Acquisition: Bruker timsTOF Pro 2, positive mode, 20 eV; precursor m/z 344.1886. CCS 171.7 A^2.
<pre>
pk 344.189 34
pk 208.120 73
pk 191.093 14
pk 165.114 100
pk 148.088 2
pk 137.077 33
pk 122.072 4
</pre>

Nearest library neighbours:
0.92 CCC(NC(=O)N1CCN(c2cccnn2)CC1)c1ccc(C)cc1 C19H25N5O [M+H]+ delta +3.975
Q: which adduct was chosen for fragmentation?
[M+H]+
Neutral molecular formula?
C18H22FN5O
Substructure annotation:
urea; benzene ring; piperazine; aryl fluoride
Structure, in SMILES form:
Cc1ccc(C(C)NC(=O)N2CCN(c3cccnn3)CC2)cc1F
